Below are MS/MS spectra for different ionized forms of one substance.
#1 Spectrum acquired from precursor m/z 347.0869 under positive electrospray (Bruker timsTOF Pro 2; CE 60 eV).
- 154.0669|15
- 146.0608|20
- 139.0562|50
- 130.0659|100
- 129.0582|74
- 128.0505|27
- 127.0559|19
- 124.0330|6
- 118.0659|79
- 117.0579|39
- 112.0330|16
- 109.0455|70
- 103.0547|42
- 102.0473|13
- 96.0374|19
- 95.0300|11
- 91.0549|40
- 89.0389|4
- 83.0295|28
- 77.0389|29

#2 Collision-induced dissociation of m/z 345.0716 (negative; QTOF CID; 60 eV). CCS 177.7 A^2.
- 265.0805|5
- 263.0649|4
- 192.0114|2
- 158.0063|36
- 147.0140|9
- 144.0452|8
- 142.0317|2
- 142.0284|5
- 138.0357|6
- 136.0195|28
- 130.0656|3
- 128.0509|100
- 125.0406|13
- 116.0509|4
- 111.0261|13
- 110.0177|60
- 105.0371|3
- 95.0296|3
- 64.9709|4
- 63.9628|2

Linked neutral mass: 346.0796 from 347.0869 as [M+H]+; 346.0789 from 345.0716 as [M-H]-
Write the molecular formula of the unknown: C17H15FN2O3S
Product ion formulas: from the [M+H]+ precursor, 139.0562 C8H8FO+; 109.0455 C7H6F+; 103.0547 C8H7+; 83.0295 C5H4F+; 77.0389 C6H5+
Suggested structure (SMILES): COc1cc(F)cc(CNS(=O)(=O)c2cnc3ccccc3c2)c1
Give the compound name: N-[(3-fluoro-5-methoxyphenyl)methyl]quinoline-3-sulfonamide
